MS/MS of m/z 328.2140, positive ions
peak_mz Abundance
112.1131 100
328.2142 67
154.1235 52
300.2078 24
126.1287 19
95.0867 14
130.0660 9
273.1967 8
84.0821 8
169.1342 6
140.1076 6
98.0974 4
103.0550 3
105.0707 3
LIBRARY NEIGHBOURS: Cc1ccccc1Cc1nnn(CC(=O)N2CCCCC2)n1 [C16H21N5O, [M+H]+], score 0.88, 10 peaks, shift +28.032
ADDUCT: [M+H]+
FORMULA: C18H25N5O
PRECURSOR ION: C18H26N5O+
FRAGMENTS: 154.1235 C9H16NO+, 126.1287 C8H16N+, 112.1131 C7H14N+, 95.0867 C7H11+, 84.0821 C5H10N+
DIAGNOSTIC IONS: 84.0821 = tetrahydropyridinium (piperidine type)
SMILES: n1(CC(=O)N2CCCCC2CC)nnc(Cc2ccccc2C)n1
INSTRUMENT: Bruker timsTOF Pro 2
COLLISION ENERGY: stepped 20/40/60 eV
CCS: 185.4
